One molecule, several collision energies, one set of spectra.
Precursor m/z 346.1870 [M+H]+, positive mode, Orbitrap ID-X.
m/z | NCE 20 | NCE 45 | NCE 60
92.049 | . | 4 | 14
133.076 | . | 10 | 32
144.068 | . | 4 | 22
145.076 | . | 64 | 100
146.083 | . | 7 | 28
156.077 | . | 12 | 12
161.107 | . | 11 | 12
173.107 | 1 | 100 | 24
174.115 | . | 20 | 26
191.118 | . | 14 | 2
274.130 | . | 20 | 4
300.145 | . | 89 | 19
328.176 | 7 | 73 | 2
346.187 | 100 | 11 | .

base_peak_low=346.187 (C17H24N5O3+); base_peak_high=145.076 (C9H9N2+)
Formula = C17H23N5O3
Smiles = COc1cc(OC)nc(NCc2ccnc(N3CCCC(O)C3)c2)n1
